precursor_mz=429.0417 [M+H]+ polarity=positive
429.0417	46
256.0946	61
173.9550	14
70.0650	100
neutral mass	428.0347
formula	C18H16BrF3N2O2
fragments	256.0946 C13H13F3NO+, 173.9550 C5H5BrNO+, 70.0650 C4H8N+
diagnostic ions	70.0650 = pyrrolinium (proline/pyrrolidine immonium)
rdbe	10
name	1-{3-[(5-bromopyridin-2-yl)oxy]pyrrolidin-1-yl}-2-[3-(trifluoromethyl)phenyl]ethan-1-one
smiles	O=C(Cc1cccc(C(F)(F)F)c1)N1CCC(Oc2ccc(Br)cn2)C1
instrument	Orbitrap ID-X
collision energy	20% (normalized)
